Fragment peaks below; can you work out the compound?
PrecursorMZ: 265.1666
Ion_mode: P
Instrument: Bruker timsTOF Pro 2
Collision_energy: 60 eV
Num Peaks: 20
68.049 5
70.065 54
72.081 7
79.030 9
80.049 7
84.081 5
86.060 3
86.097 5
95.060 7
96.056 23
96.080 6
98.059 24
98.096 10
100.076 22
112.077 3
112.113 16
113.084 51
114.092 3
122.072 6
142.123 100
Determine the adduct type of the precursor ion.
[M+H]+
Neutral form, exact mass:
264.1586
Precursor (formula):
C13H21N4O2+
Base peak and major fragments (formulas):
142.123 C8H16NO+; 100.076 C5H10NO+; 98.059 C5H8NO+; 96.056 C4H6N3+; 70.065 C4H8N+
Composition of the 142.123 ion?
C8H16NO+
Elemental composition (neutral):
C13H20N4O2
Substructure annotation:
amide, tertiary amine, morpholine, pyrimidine
SMILES:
CC(C(=O)Nc1ncccn1)N1CCOC(CC)C1
Compound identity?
2-(2-ethylmorpholin-4-yl)-N-(pyrimidin-2-yl)propanamide
